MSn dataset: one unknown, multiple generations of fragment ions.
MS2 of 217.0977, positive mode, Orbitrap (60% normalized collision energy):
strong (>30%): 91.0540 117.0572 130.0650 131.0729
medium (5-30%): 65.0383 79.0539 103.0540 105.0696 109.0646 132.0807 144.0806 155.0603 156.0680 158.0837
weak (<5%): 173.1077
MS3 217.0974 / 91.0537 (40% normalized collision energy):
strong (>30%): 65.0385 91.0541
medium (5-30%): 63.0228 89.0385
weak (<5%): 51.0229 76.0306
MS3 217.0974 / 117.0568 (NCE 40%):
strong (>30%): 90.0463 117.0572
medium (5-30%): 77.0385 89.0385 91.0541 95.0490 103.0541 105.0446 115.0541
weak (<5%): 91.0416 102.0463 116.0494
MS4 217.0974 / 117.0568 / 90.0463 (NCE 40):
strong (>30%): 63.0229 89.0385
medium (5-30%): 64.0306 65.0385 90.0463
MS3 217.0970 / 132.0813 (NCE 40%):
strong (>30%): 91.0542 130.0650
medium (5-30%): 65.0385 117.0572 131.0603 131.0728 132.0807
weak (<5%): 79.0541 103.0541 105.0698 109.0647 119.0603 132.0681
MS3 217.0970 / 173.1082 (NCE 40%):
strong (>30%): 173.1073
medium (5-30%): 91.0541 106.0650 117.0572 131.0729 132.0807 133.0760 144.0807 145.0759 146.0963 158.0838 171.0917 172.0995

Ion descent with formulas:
C12H13N2O2+, minus C5H6N2O2 gives C7H7+
C12H13N2O2+, minus CO2 gives C11H13N2+
adduct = [M+H]+
formula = C12H12N2O2
smiles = OC(=O)c1cnn(-c2ccc(C)cc2)c1C
